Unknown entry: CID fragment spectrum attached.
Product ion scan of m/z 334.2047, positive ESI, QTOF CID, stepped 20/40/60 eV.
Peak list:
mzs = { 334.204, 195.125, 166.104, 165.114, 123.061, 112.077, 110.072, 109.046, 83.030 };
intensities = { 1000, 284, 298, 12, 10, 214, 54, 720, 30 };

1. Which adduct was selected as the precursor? [M+H]+
2. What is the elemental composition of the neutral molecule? C17H24FN5O
3. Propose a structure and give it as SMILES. CN(CCN1CCOC(c2nncn2C)C1)Cc1ccc(F)cc1
